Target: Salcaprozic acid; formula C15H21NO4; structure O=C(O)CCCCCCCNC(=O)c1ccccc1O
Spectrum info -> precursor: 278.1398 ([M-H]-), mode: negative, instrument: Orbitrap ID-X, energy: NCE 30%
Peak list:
  [93.0342] 91 [C6H5O-]
  [118.0295] 218 [C7H4NO-]
  [137.0240] 63
  [154.0869] 41
  [158.1182] 141 [C8H16NO2-]
  [234.1491] 61 [C14H20NO2-]
  [260.1281] 999 [C15H18NO3-]
  [278.1388] 616 [C15H20NO4-]
